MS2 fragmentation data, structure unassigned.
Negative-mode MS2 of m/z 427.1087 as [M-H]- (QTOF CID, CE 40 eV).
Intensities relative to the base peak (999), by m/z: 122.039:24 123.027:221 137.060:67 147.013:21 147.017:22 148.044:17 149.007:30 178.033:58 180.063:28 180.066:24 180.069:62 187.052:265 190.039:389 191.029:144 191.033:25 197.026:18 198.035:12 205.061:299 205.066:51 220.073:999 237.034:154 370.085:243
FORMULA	C20H20N4O5S
SMILES	CNC(=O)NC(=O)C(Sc1nnc(-c2cc(OC)cc(OC)c2)o1)c1ccccc1
